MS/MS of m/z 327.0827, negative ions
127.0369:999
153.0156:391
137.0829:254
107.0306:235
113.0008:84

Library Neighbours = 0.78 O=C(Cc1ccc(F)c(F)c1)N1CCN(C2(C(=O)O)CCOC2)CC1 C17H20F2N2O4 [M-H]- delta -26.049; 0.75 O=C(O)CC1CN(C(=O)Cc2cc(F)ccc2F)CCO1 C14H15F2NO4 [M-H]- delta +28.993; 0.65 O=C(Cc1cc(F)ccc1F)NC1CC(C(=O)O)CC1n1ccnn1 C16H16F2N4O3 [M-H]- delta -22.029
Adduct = [M+Cl]-
Formula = C14H14F2N4O
Fragments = 153.0156 C8H3F2O-; 137.0829 C6H9N4-; 127.0369 C7H5F2-; 107.0306 C7H4F-
Smiles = O=C(Cc1ccc(F)c(F)c1)Nc1nnc2n1CCCC2
Instrument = Bruker timsTOF Pro 2
Collision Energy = 60 eV
Ccs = 239.1
